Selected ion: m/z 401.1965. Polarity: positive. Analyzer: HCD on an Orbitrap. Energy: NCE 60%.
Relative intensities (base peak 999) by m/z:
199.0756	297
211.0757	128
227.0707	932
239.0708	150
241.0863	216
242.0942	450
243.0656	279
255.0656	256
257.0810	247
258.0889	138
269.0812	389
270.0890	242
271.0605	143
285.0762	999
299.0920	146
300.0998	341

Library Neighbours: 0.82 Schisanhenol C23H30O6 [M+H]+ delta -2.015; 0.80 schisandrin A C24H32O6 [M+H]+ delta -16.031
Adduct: [M+H]+
Neutral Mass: 400.1886
Formula: C23H28O6
Fragments: 285.0762 C16H13O5+, 269.0812 C16H13O4+, 242.0942 C15H14O3+
Np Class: Shikimates and Phenylpropanoids; Lignans
Smiles: COc1cc2c(c(OC)c1OC)-c1c(cc3c(c1OC)OCO3)CC(C)C(C)C2
Main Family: Schisandraceae
